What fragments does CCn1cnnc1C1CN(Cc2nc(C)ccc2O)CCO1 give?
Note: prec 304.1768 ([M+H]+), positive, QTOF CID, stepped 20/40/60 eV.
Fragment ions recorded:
HIGH (above 30% of base peak): 183.1255 [C8H15N4O+] | MID (5-30%): 86.0611 [C4H8NO+]	94.0661 [C6H8N+]	98.0721 [C4H8N3+]	122.0609 [C7H8NO+]	304.1777 [C15H22N5O2+] | LOW (below 5%): 84.0567 [C3H6N3+]	110.0722 [C5H8N3+]	112.0879 [C5H10N3+]
CCS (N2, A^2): 165.7
